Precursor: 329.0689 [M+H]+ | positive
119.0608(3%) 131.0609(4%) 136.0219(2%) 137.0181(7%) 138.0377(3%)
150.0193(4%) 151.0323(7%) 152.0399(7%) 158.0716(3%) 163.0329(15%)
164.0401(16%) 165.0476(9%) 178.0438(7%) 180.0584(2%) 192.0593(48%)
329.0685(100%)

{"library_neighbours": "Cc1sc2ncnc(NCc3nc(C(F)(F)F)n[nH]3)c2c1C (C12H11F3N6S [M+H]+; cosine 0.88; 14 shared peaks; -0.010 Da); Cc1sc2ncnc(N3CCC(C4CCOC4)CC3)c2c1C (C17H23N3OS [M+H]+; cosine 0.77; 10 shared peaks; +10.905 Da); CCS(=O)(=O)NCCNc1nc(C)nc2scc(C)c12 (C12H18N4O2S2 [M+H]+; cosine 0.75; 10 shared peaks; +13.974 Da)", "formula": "C13H11F3N4OS", "fragments": "192.0593 C9H10N3S+, 178.0438 C8H8N3S+, 165.0476 C8H9N2S+, 164.0401 C8H8N2S+, 163.0329 C8H7N2S+, 151.0323 C7H7N2S+", "smiles": "Cc1sc2ncnc(NCc3cc(C(F)(F)F)on3)c2c1C", "instrument": "Bruker timsTOF Pro 2", "collision_energy": "20/40/60 eV combined", "ccs": "172.3"}
